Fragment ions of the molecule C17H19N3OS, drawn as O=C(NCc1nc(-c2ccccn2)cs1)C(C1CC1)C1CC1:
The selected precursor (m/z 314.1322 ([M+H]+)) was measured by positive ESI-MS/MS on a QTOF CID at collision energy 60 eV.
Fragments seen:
ABUNDANT [> 30 %]: [135.0147]
LESS ABUNDANT [5–30 %]: [134.0070 67.0547 175.0329 137.0108]
LOW ABUNDANCE [≤ 5 %]: [77.0388 93.0711 91.0551 95.0863 91.0424 134.0716 79.0542]
